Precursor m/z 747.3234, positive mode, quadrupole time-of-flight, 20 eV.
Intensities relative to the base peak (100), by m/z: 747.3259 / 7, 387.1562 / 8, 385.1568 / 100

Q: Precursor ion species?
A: [2M+Na]+
Q: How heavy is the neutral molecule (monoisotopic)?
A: 362.1664
Q: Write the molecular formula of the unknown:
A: C19H26N2O3S
Q: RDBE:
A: 8
